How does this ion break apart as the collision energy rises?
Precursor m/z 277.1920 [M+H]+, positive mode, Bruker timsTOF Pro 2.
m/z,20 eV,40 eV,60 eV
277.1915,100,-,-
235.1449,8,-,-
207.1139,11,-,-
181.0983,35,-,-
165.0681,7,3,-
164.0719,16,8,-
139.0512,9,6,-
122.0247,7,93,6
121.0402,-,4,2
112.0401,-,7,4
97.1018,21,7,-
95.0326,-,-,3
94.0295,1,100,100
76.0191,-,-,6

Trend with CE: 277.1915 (C16H25N2O2+) dominant early, 94.0295 (C5H4NO+) dominant late.
Write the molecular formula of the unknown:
C16H24N2O2
Resolved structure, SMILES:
N1(C(=O)c2ccc(OC(C)C)cn2)C(C)CCC1(C)C
